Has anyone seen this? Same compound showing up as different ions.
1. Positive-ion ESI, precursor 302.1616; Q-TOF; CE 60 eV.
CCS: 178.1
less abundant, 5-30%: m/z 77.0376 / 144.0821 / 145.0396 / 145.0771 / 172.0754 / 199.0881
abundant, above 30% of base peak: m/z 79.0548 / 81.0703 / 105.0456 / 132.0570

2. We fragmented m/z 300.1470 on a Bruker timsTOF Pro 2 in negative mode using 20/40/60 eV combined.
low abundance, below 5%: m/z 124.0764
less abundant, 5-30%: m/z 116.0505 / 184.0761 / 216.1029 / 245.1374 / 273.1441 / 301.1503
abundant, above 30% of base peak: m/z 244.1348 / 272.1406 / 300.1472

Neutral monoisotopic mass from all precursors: 301.1543 from 302.1616 as [M+H]+; 301.1543 from 300.1470 as [M-H]-.
{"formula": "C15H19N5O2", "fragments": "from the [M+H]+ precursor, 172.0754 C11H10NO+; 144.0821 C10H10N+; 81.0703 C6H9+; 79.0548 C6H7+; 77.0376 C6H5+", "smiles": "COCCC1(C(=O)Nc2ccc(-c3nnn[nH]3)cc2)CCC1"}
